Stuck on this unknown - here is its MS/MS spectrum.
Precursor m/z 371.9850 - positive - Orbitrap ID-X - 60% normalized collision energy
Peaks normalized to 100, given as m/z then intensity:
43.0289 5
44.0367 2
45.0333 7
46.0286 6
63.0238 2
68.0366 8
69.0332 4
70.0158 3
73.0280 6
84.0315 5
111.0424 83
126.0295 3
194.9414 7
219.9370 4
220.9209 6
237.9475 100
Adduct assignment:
[M+H]+
Identify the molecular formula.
C9H11FIN3O4
Connectivity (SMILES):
Nc1nc(=O)n(C2OC(CO)C(O)C2F)cc1I
What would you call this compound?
Fiacitabine
